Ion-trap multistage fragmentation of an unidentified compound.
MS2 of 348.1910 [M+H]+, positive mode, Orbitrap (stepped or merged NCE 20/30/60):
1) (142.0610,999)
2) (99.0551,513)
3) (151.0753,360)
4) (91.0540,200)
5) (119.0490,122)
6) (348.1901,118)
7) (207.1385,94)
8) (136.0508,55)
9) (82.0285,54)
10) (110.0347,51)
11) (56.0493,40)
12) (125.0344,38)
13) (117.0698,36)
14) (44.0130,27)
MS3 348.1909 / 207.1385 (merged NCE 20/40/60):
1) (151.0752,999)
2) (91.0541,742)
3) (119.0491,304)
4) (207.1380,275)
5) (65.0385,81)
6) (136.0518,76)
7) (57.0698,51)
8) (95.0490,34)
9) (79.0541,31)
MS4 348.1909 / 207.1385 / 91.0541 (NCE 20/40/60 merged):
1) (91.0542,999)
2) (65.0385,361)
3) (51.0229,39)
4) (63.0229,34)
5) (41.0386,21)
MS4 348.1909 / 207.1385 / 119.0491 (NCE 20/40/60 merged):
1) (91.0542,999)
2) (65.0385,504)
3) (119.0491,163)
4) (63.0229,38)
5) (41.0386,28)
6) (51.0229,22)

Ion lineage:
C18H26N3O4+, minus C5H7N3O2 gives C13H19O2+, minus C6H12O2 gives C7H7+
C18H26N3O4+, minus C5H7N3O2 gives C13H19O2+, minus C5H12O gives C8H7O+
Question: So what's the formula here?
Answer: C18H25N3O4
Question: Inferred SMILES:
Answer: CCCCOc1ccc(C(C)NC(=O)c2cc(=O)[nH]n2C)cc1OC
